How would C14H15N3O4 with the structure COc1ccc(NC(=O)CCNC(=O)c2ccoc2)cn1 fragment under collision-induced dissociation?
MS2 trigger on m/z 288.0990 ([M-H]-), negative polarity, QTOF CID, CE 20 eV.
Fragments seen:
108.0336:14[C5H4N2O-] 110.0251:23[C5H4NO2-] 123.0567:56[C6H7N2O-] 135.0196:3[C6H3N2O2-] 162.0444:17[C8H6N2O2-] 165.0666:9[C8H9N2O2-] 177.0675:82[C9H9N2O2-] 220.0711:2 273.0761:21[C13H11N3O4-] 288.0997:100[C14H14N3O4-]
